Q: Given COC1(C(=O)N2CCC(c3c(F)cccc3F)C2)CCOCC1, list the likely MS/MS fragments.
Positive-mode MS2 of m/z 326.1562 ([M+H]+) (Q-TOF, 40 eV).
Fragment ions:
+++ (>30%): 264.1201 [C15H16F2NO+]
++ (5-30%): 167.0671 [C10H9F2+]; 127.0358 [C7H5F2+]; 110.0605 [C6H8NO+]; 196.0939 [C11H12F2N+]
+ (<5%): 83.0499 [C5H7O+]; 115.0763 [C6H11O2+]; 184.0935 [C10H12F2N+]; 236.1251 [C14H16F2N+]; 85.0653 [C5H9O+]; 182.0782 [C10H10F2N+]
Collision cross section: 171.7
